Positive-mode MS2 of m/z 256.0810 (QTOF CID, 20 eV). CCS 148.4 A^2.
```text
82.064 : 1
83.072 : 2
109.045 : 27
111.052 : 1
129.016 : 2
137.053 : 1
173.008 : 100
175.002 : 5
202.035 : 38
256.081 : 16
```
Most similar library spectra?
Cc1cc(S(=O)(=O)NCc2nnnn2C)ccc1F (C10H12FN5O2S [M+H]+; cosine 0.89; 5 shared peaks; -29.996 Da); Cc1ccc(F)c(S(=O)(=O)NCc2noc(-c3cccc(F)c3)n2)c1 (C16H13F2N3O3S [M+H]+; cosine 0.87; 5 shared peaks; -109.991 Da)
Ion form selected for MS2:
[M+H-H2O]+
Candidate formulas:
C11H15NO7 (-2.1 ppm), C7H11F4N5O2 (-2.2 ppm), C12H16FNO3S (+2.9 ppm), C7H12ClN9O (-3.8 ppm); 25 CHNOPSFCl formulas within 10 ppm
Formula:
C12H16FNO3S
Fingerprint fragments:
109.045 = fluorobenzyl
Structural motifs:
alcohol, sulfonamide, benzene ring, piperidine, aryl fluoride
Elucidated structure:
Cc1cc(F)ccc1S(=O)(=O)N1CCC(O)CC1
